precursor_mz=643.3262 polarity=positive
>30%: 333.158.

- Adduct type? [2M+Na]+
- MolecularFormula: C19H22N2O2
- Which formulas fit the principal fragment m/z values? 333.158 C19H22N2NaO2+
- Which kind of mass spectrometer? Bruker timsTOF Pro 2
- Which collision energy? 60 eV
- Collision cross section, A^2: 263.8
